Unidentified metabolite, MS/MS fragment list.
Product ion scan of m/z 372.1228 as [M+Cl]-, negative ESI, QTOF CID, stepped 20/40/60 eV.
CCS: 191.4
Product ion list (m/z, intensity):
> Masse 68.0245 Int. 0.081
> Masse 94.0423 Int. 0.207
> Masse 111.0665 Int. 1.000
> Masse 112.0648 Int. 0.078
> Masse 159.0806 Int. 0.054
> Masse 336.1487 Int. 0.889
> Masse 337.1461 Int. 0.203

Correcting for [M+Cl]-, the parent compound comes out at 372.1228 - 34.9694 = 337.1534 Da.
Mass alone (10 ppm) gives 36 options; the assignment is C18H19N5O2, error -1.4 ppm, RDBE 12.
Consistent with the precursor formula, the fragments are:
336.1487 C18H18N5O2-, loss of hydrogen chloride (ClH)
112.0648 C3H6N5-, loss of C15H13ClO2
111.0665 C4H7N4-, loss of C14H12ClNO2
68.0245 C2H2N3-, loss of C16H17ClN2O2
Fragmentation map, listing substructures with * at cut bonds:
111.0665 *NC(C)c1nc[nH]n1
68.0245 *c1nc[nH]n1
We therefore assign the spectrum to CC(NC(=O)NCc1ccc(Oc2ccccc2)cc1)c1nc[nH]n1, a compound of formula C18H19N5O2.
Any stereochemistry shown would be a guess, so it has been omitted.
